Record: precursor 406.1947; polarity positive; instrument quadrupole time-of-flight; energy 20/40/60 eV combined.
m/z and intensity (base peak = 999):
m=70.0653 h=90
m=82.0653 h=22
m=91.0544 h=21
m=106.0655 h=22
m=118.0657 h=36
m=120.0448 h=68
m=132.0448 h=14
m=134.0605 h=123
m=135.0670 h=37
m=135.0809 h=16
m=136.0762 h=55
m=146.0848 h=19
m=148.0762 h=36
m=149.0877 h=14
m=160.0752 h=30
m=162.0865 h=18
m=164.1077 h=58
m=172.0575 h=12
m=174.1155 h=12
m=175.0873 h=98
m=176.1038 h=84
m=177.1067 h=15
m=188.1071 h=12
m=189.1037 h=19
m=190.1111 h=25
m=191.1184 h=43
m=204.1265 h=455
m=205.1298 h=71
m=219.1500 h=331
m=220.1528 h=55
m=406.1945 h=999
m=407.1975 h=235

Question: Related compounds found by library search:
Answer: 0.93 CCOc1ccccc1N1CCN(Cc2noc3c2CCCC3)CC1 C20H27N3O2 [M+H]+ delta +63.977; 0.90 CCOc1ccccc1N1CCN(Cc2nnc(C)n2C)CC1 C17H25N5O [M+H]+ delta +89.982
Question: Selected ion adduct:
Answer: [M+H]+
Question: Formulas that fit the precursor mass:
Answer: C21H25F2N3O3 (+2.5 ppm), C25H28NO2P (+4.1 ppm), C23H32ClNOS (-4.7 ppm), C12H33ClN7O2PS (+7.8 ppm), C15H30ClF2N3O5 (+7.9 ppm); 103 CHNOPSFCl formulas within 10 ppm
Question: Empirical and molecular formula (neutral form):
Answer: C21H25F2N3O3
Question: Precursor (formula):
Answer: C21H26F2N3O3+
Question: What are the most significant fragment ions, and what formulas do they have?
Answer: 191.1184 C11H15N2O+, 160.0752 C10H10NO+, 148.0762 C9H10NO+, 136.0762 C8H10NO+, 134.0605 C8H8NO+, 120.0448 C7H6NO+, 118.0657 C8H8N+, 70.0653 C4H8N+
Question: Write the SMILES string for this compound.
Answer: CCOc1ccccc1N1CCN(CC(=O)Nc2ccc(OC(F)F)cc2)CC1
Question: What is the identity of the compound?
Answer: N-[4-(difluoromethoxy)phenyl]-2-[4-(2-ethoxyphenyl)piperazin-1-yl]acetamide
